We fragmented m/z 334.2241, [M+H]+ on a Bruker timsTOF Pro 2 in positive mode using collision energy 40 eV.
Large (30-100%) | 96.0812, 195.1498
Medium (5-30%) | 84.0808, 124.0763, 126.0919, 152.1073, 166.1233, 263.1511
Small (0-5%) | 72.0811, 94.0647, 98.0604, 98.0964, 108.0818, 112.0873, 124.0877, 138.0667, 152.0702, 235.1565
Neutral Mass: 333.2165
Precursor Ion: C17H28N5O2+
Fragments: 263.1511 C13H19N4O2+; 195.1498 C11H19N2O+; 166.1233 C10H16NO+; 152.1073 C9H14NO+; 126.0919 C7H12NO+; 124.0763 C7H10NO+; 96.0812 C6H10N+; 84.0808 C5H10N+
Neutral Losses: C4H9N (pyrrolidine) to 263.1511
Diagnostic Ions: 84.0808 = tetrahydropyridinium (piperidine type)
Formula: C17H27N5O2
Rdbe: 7
Groups: amide; tertiary amine; piperidine; pyrrolidine; pyrazole
Smiles: Cc1cc(NC(=O)CN2CCC(C(=O)N3CCCC3)CC2)n(C)n1
